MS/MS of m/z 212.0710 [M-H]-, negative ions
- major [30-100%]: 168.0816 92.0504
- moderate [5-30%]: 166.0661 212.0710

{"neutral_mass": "213.0790", "formula": "C13H11NO2", "fragments": "168.0816 C12H10N-, 166.0661 C12H8N-, 92.0504 C6H6N-", "neutral_losses": "CO2 (carbon dioxide) to 168.0816, CH2O2 (formic acid (or H2O + CO)) to 166.0661", "class": "Benzenoids > Benzene and substituted derivatives > Benzoic acids and derivatives", "groups": "carboxylic acid; aniline nitrogen; benzene ring", "smiles": "O=C(O)c1ccccc1Nc1ccccc1", "name": "N-phenylanthranilic acid", "instrument": "Orbitrap ID-X, MSn scans merged into one pseudo-MS2", "collision_energy": "merged NCE 20/30/40/60"}
